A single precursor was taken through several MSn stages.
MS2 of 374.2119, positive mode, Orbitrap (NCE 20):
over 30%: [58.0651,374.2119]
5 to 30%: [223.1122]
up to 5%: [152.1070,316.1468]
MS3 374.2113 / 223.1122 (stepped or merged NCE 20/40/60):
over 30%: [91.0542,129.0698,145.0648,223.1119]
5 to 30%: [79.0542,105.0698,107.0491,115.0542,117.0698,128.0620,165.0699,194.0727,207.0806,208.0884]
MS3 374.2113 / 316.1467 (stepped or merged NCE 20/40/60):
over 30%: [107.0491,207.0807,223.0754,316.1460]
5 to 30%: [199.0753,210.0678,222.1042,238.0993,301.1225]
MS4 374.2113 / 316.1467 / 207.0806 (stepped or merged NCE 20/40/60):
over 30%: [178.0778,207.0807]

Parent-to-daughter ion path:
C25H28NO2+, minus C9H13NO gives C16H15O+
C25H28NO2+, minus C3H8N gives C22H20O2+, minus C7H9O gives C15H11O+
ADDUCT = [M+H]+
FORMULA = C25H27NO2
CLASS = Phenylpropanoids and polyketides > Stilbenes
NP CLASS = Shikimates and Phenylpropanoids > Flavonoids > Chalcones
SMILES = CCC(=C(c1ccc(O)cc1)c1ccc(OCCNC)cc1)c1ccccc1
NAME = Endoxifen
